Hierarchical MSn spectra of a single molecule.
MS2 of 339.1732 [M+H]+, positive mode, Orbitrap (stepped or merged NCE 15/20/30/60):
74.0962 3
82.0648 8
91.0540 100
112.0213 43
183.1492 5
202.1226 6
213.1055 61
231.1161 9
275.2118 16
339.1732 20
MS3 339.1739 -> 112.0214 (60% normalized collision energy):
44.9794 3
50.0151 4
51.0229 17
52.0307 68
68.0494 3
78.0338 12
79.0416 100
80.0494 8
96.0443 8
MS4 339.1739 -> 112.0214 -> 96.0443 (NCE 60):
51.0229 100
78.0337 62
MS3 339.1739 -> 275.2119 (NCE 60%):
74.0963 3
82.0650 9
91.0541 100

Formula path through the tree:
C17H27N2O3S+ -(C12H21NO3)-> C5H6NS+
1. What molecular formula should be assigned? C17H26N2O3S
2. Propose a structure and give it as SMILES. CCN(CC)C(=O)C1CCN(S(=O)(=O)Cc2ccccc2)CC1
